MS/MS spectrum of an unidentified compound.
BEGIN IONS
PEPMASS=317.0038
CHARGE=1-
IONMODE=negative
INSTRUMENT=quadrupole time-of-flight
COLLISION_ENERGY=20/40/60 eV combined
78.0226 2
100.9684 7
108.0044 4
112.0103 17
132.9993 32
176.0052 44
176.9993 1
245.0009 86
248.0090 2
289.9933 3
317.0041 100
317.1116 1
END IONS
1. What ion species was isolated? [M-H]-
2. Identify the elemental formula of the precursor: C12H8F3N2OS2-
3. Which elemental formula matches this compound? C12H9F3N2OS2
4. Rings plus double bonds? 8
5. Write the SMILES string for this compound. Cc1cnc(NC(=O)c2ccc(SC(F)(F)F)cc2)s1
